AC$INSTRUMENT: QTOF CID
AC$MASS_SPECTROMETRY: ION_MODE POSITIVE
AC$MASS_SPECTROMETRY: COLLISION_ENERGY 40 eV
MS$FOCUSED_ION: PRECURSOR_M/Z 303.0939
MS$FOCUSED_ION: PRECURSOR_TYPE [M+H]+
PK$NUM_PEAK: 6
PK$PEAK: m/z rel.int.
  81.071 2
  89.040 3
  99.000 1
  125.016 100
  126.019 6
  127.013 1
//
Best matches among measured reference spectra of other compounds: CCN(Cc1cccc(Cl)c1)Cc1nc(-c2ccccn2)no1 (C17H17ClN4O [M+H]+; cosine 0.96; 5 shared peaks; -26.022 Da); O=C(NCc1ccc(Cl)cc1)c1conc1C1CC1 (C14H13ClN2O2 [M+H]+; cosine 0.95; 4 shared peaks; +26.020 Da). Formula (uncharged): C13H19ClN2O2S. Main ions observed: 125.016 C7H6Cl+. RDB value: 5. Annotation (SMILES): NCC1CCCC1NS(=O)(=O)Cc1ccccc1Cl. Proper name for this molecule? N-[2-(aminomethyl)cyclopentyl]-1-(2-chlorophenyl)methanesulfonamide.
